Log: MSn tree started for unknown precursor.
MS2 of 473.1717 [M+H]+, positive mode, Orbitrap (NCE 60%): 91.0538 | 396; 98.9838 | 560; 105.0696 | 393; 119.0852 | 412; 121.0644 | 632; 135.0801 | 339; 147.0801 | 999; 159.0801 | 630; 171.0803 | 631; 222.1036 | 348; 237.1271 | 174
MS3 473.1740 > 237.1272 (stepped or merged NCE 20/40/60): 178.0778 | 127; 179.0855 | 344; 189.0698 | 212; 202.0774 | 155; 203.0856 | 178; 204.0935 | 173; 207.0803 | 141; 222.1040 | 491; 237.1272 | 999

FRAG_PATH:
C22H31FO8P+ -(C5H14FO7P)-> C17H17O+
formula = C22H30FO8P
smiles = CC1CC2C3CCC4=CC(=O)C=CC4(C)C3(F)C(O)CC2(C)C1(O)C(=O)COP(=O)(O)O
